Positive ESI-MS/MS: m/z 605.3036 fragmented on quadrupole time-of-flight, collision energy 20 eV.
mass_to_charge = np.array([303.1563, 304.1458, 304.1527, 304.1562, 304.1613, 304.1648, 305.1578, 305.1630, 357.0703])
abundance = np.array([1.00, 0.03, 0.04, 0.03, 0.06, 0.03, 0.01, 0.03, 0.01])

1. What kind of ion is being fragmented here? [2M+H]+
2. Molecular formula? C14H18N6O2
3. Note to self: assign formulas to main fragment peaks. 303.1563 C14H19N6O2+
